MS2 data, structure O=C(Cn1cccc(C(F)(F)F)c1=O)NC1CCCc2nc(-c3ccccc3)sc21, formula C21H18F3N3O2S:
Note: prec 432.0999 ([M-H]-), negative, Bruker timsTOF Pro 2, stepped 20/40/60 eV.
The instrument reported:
> 88.019/0.05 = C6H2N-
> 108.025/0.19
> 110.041/0.06
> 116.014/0.11 = C7H2NO-
> 128.032/0.04 = C6H4F2N-
> 129.016/0.04 = C6H3F2O-
> 136.021/0.31 = C7H3FNO-
> 142.010/0.03
> 156.027/0.58 = C7H4F2NO-
> 162.017/0.28 = C6H3F3NO-
> 176.033/0.71 = C7H5F3NO-
> 432.099/1.00 = C21H17F3N3O2S-
